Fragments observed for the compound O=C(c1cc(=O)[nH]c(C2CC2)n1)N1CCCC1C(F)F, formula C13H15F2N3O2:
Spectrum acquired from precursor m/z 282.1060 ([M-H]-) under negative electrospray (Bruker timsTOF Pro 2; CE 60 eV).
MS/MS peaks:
65.9982, 21 / 92.0506, 18 / 120.0456, 9 = C7H6NO- / 121.0412, 21 = C6H5N2O- / 133.0397, 11 = C7H5N2O- / 147.0566, 15 = C8H7N2O- / 160.0516, 100 = C8H6N3O- / 175.0507, 19 = C9H7N2O2-
Collision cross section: 165.3
